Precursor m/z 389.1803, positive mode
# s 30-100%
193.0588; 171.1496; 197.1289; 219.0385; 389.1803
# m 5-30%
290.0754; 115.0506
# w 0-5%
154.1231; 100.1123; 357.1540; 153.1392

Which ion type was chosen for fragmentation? [M+H]+. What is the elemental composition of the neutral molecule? C17H23F3N4O3. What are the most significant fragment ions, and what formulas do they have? 197.1289 C10H17N2O2+; 193.0588 C7H8F3N2O+; 171.1496 C9H19N2O+. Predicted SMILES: COc1cc(C(F)(F)F)ncc1NC(=O)NCCC(=O)NC1CCCCC1. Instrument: Bruker timsTOF Pro 2. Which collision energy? 20 eV. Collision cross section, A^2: 193.6.
